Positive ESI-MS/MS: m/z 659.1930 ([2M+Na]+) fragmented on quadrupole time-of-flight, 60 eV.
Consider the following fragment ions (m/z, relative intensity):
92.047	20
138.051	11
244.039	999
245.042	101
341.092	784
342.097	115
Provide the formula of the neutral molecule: C16H15FN2O4
Which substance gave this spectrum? (2R)-1-{2-[2-(4-fluorophenyl)-1,3-oxazol-4-yl]acetyl}pyrrolidine-2-carboxylic acid
Molecular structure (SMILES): O=C(O)C1CCCN1C(=O)Cc1coc(-c2ccc(F)cc2)n1
